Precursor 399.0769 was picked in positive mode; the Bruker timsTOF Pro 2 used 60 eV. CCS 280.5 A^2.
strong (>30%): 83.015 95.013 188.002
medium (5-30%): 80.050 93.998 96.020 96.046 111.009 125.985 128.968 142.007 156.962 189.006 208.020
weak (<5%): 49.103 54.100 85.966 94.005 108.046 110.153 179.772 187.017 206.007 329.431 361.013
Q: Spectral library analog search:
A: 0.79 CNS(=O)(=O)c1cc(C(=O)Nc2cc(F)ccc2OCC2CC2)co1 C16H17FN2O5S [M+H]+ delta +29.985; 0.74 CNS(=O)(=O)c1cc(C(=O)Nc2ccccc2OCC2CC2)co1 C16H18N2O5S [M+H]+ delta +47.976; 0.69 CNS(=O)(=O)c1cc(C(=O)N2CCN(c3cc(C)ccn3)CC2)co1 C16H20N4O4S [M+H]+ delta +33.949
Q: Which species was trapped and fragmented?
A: [M+H]+
Q: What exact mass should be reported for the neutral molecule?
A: 398.0703
Q: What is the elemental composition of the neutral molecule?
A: C17H19ClN2O5S
Q: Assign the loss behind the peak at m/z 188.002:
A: C11H14ClNO
Q: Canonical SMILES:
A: CNS(=O)(=O)c1cc(C(=O)Nc2cc(Cl)ccc2OCC2CCC2)co1
